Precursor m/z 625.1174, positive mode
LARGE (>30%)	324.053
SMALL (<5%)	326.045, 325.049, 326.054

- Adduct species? [2M+Na]+
- What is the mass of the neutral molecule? 301.0633
- Formula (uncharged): C13H11N5O2S
- Precursor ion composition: C26H22N10NaO4S2+
- MS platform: Bruker timsTOF Pro 2
- Which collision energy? 20 eV
